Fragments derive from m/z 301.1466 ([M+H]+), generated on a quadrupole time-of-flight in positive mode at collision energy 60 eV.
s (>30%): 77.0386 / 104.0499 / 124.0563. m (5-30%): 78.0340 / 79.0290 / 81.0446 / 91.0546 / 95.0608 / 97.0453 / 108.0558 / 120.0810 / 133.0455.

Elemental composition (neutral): C16H17FN4O. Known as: N-(2-fluoro-6-methylphenyl)-6-(pyrrolidin-1-yl)pyridazine-3-carboxamide. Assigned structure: Cc1cccc(F)c1NC(=O)c1ccc(N2CCCC2)nn1.
